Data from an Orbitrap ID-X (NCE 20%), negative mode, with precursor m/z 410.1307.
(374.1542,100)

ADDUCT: [M+Cl]-
CANDIDATE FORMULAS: C22H21F4N (+0.8 ppm), C19H25N3O3S (-1.0 ppm), C13H26N7O2PS (+1.8 ppm); 41 CHNOPSFCl formulas within 5 ppm
FORMULA: C19H25N3O3S
FRAGMENTS: 374.1542 C19H24N3O3S-
NEUTRAL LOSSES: ClH (hydrogen chloride) to 374.1542
RDBE: 9
GROUPS: amide; sulfonamide; benzene ring; pyrrolidine
SMILES: Cc1cccc(NC(=O)c2[nH]c(C)c(S(=O)(=O)N3CCCC3)c2C)c1C
NAME: N-(2,3-DIMETHYLPHENYL)-3,5-DIMETHYL-4-(PYRROLIDINE-1-SULFONYL)-1H-PYRROLE-2-CARBOXAMIDE
